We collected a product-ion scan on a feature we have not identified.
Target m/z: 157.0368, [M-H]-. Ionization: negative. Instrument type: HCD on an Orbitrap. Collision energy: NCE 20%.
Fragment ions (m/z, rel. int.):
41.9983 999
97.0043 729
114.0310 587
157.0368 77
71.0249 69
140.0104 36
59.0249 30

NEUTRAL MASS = 158.0440
PRECURSOR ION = C4H5N4O3-
FRAGMENTS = 140.0104 C4H2N3O3-, 114.0310 C3H4N3O2-, 97.0043 C3HN2O2-, 71.0249 C2H3N2O-, 41.9983 CNO-
NEUTRAL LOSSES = H3N (ammonia) to 140.0104; CHNO (isocyanic acid) to 114.0310
DIAGNOSTIC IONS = 41.9983 = cyanate
FORMULA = C4H6N4O3
RDBE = 4
CLASS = Azoles / Imidazoles
NP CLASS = Alkaloids > Pseudoalkaloids > Purine alkaloids
GROUPS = imide; urea
SMILES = N1C(=O)NC(NC(N)=O)C1=O
NAME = allantoin
REPORTED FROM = Aristolochia mollissima, Aristolochia kaempferi, Solanum lycopersicum, among others
